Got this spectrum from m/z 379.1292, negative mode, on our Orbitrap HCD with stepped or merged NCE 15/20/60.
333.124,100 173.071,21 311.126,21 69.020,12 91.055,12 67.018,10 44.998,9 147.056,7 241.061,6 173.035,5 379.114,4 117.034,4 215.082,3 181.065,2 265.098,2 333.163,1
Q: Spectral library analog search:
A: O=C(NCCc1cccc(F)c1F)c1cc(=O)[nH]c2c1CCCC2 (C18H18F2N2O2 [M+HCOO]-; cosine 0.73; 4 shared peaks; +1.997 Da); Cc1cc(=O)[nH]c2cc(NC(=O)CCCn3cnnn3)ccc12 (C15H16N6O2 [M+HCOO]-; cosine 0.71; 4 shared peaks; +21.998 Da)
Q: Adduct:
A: [M+HCOO]-
Q: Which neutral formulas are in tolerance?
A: C18H20F2N2S (-1.6 ppm), C20H18N2O3 (-2.2 ppm), C9H23FN4O6S (-3.7 ppm), C13H24ClN4O2P (-4.6 ppm); 31 CHNOPSFCl formulas within 5 ppm
Q: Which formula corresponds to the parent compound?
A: C20H18N2O3
Q: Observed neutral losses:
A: CH2O2 (formic acid from the adduct) to 333.124
Q: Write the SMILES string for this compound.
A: c1coc(C(=O)Nc2ccc(C)c(NC(=O)Cc3ccccc3)c2)c1
